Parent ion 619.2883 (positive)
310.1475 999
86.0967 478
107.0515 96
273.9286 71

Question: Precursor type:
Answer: [2M+H]+
Question: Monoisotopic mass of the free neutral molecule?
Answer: 309.1399
Question: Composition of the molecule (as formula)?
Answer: C16H23NO3S
Question: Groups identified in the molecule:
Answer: amide; sulfone; benzene ring
Question: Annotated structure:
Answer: CCN(C(=O)Cc1ccc(S(=O)(=O)C(C)C)cc1)C1CC1
Question: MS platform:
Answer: Bruker timsTOF Pro 2
Question: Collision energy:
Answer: stepped 20/40/60 eV
Question: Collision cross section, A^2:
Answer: 240.0
